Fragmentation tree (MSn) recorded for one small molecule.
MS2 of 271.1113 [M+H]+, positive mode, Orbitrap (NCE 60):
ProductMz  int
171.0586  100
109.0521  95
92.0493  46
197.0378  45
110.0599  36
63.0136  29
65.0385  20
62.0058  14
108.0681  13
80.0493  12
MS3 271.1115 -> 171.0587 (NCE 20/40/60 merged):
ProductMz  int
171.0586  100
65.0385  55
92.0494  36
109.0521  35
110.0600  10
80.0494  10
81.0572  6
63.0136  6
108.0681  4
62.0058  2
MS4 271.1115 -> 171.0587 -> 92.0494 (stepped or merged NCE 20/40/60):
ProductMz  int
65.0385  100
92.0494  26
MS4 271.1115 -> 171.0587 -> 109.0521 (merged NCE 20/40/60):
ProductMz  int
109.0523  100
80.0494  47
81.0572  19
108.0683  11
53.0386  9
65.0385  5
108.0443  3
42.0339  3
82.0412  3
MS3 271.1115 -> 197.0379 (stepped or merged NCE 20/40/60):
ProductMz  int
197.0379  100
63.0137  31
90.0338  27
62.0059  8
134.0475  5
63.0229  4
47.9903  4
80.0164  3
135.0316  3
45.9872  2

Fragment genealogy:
C12H19N2O3S+ -(C5H8O2)-> C7H11N2OS+ -(CH5NOS)-> C6H6N+
C12H19N2O3S+ -(C5H8O2)-> C7H11N2OS+ -(CH4NS)-> C6H7NO+
C12H19N2O3S+ -(C4H10O)-> C8H9N2O2S+
Candidate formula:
C12H18N2O3S
Can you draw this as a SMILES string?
C(C)(C)(C)OC(=O)Nc1cccc(S(C)(=N)=O)c1
